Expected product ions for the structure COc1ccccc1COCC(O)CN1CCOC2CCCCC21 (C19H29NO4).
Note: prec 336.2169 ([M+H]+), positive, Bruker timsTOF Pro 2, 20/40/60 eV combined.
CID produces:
strong (>30%): 121.0653 [C8H9O+] 91.0547 [C7H7+] 336.2173 [C19H30NO4+]
medium (5-30%): 214.1444 [C11H20NO3+] 93.0704 [C7H9+]
Collision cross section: 172.6
